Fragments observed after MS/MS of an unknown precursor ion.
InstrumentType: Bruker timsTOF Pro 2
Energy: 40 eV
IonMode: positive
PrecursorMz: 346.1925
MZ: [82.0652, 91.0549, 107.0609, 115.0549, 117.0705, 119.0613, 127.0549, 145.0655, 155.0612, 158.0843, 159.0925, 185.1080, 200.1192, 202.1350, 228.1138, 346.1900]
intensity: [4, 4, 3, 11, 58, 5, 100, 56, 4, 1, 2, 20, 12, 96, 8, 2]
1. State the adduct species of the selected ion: [M+H]+
2. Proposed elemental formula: C22H23N3O
3. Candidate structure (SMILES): O=C(C1CC1c1ccccc1)N1CCC(c2nc3ccccc3[nH]2)CC1
4. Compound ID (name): 2-[1-(2-phenylcyclopropanecarbonyl)piperidin-4-yl]-1H-1,3-benzodiazole
